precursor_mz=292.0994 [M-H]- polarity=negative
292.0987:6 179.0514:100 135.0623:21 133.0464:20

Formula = C15H16FNO4
Smiles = c1cc(F)ccc1C1CC1C(=O)N1CCOCC1C(=O)O
Instrument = Bruker timsTOF Pro 2
Collision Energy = 20/40/60 eV combined
Ccs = 166.0
